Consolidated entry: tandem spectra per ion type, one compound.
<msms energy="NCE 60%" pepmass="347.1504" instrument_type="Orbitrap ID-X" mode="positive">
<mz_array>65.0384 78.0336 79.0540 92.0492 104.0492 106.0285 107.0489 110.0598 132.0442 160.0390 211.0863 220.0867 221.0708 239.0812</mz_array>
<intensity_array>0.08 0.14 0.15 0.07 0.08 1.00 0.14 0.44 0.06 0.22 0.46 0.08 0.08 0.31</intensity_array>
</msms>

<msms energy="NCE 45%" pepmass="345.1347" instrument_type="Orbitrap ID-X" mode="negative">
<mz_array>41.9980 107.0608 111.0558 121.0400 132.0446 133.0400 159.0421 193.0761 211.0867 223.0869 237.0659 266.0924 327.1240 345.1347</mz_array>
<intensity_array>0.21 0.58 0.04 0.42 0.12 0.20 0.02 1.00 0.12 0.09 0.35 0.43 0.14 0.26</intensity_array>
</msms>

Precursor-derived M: 346.1431 from 347.1504 as [M+H]+, 346.1420 from 345.1347 as [M-H]-.
1. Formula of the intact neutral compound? C20H18N4O2
2. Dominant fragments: from the [M+H]+ precursor, 239.0812 C14H11N2O2+, 211.0863 C13H11N2O+, 160.0390 C9H6NO2+, 106.0285 C6H4NO+, 78.0336 C5H4N+
3. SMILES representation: Cc1ccnc(NC(=O)c2cccc(NC(=O)c3cccnc3)c2C)c1
